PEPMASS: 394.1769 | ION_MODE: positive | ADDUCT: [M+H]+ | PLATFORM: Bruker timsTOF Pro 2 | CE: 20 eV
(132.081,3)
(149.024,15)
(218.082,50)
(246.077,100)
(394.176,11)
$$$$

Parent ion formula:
C22H24N3O4+
Calculated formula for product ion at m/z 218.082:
C12H12NO3+
Empirical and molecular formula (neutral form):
C22H23N3O4
Can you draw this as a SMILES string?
O=C(NCc1ccc2c(c1)CNC2)C1CCCN1C(=O)c1ccc2c(c1)OCO2
